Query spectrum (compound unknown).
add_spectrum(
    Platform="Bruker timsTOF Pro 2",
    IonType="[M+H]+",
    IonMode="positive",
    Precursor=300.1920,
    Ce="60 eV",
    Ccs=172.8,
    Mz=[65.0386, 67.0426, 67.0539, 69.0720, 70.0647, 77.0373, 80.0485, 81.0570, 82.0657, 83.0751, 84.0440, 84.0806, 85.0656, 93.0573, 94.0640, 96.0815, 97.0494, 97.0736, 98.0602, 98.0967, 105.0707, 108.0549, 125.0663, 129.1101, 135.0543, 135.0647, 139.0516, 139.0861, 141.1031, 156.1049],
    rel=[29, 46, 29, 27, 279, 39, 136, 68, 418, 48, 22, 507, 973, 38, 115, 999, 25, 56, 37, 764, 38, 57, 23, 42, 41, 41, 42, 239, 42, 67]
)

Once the [M+H]+ adduct is accounted for, M = 300.1920 - 1.0073 = 299.1847 Da.
Elemental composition C14H25N3O4 (+0.7 ppm, RDBE 4), picked from 15 formulas within 10 ppm.
Annotated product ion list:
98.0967 C6H12N+, loss of C8H14N2O4
96.0815 C6H10N+, loss of C8H16N2O4
85.0656 C5H9O+, loss of C9H17N3O3
84.0806 C5H10N+, loss of C9H16N2O4; tetrahydropyridinium (piperidine type)
82.0657 C5H8N+, loss of C9H18N2O4
Structural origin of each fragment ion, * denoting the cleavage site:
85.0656 *C1CC(OC)C1
84.0806 *C1CCN(*)CC1
82.0657 *C1CCN(*)CC1
Verdict: 1-[1-(2-methoxyacetyl)piperidin-4-yl]-3-[(1r,3r)-3-methoxycyclobutyl]urea, formula C14H25N3O4, SMILES COCC(=O)N1CCC(NC(=O)NC2CC(OC)C2)CC1.
